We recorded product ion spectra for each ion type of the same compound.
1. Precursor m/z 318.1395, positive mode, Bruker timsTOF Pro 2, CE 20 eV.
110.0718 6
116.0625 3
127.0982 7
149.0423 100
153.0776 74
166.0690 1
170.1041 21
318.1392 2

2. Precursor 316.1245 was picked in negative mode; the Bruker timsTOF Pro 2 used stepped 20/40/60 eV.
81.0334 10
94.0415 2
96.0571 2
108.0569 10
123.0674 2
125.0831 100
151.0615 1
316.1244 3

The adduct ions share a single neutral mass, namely 317.1322 from 318.1395 as [M+H]+, 317.1318 from 316.1245 as [M-H]-.
Q: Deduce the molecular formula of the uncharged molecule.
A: C15H19N5OS
Q: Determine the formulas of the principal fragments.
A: from the [M-H]- precursor, 125.0831 C5H9N4-; 108.0569 C5H6N3-
Q: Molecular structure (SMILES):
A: O=C(NCCCc1nc[nH]n1)NC1CCSc2ccccc21
Q: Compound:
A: 1-(3,4-dihydro-2H-1-benzothiopyran-4-yl)-3-[3-(1H-1,2,4-triazol-3-yl)propyl]urea
